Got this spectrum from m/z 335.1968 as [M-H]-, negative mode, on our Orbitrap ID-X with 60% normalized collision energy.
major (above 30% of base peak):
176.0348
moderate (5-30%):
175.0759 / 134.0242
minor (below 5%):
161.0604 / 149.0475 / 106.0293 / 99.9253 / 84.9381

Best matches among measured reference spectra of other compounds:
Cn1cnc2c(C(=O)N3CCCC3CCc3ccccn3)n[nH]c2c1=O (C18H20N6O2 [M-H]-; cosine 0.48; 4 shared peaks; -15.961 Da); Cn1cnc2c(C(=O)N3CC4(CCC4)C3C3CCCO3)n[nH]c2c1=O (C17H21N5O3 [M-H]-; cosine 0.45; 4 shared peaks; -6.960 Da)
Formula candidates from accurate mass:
C11H25FN8O3 (+2.1 ppm), C18H28N2O4 (-2.5 ppm), C18H31ClF2O (+2.8 ppm); 11 CHNOPSFCl formulas within 5 ppm
Elemental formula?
C18H28N2O4
Fragment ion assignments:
176.0348 C9H6NO3-, 175.0759 C11H11O2-, 149.0475 C8H7NO2-
What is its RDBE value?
6
Class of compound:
Carbonyl compounds
Output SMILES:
CC(=O)c1cc(NC(=O)CCC)ccc1OCC(O)CNC(C)C
What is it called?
acebutolol
